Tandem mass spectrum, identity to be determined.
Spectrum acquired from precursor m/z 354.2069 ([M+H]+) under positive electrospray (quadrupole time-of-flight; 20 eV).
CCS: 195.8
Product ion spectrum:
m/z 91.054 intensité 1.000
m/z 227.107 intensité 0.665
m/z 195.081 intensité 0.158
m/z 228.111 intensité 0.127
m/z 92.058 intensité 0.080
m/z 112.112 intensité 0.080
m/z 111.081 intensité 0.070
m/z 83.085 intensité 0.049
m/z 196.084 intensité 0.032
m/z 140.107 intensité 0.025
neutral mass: 353.1991
formula: C22H27NO3
groups: amide; methoxy; benzene ring
smiles: C1CCCCC1C(=O)NCc1ccc(OCc2ccccc2)c(OC)c1
